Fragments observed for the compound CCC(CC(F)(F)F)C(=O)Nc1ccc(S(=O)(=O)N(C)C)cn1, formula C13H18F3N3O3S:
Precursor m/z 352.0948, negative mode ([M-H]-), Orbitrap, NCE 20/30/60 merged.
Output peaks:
m (5-30%) | 103.0297 [C6H3N2-] 166.9916 [C6H3N2O2S-] 201.0665
s (above 30% of base peak) | 108.0121 [C2H6NO2S-] 292.0760 [C13H14N3O3S-] 312.0823 [C13H15FN3O3S-] 332.0884 [C13H16F2N3O3S-] 352.0948 [C13H17F3N3O3S-]
